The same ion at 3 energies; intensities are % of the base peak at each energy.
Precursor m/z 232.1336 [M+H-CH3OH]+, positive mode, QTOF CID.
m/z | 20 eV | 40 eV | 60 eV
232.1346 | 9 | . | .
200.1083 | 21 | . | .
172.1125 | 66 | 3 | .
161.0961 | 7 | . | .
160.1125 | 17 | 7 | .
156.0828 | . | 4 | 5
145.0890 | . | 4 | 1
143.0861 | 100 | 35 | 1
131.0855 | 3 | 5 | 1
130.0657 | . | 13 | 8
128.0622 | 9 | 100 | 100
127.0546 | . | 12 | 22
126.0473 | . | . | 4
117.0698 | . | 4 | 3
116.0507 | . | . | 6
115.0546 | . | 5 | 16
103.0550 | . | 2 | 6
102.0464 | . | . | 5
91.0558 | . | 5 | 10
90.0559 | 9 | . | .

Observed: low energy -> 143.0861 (C11H11+) base peak; high energy -> 128.0622 (C10H8+) base peak.
formula	C15H21NO3
smiles	C(=O)(NC1c2ccccc2CCC1C)C(OC)OC
name	2,2-dimethoxy-N-(2-methyl-1,2,3,4-tetrahydronaphthalen-1-yl)acetamide
